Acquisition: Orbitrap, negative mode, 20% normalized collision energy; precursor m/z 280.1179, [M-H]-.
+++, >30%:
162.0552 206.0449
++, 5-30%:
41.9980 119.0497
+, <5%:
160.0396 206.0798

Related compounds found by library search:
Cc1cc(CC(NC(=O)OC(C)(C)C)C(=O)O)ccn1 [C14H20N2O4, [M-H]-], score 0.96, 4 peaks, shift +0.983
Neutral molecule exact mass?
281.1263
Formula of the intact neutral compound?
C14H19NO5
Determine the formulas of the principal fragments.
206.0449 C10H8NO4-; 162.0552 C9H8NO2-; 41.9980 CNO-
Fingerprint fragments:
41.9980 = cyanate
SMILES:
CC(C)(C)OC(=O)NC(CC(=O)O)c1cccc(O)c1
